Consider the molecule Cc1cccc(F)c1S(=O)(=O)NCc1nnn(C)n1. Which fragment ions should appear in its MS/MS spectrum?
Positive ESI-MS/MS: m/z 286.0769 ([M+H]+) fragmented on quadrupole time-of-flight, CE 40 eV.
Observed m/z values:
S, >30%: 109.0450 [C7H6F+]
M, 5-30%: 125.0400, 83.0293
W, <5%: 89.0387 [C7H5+]
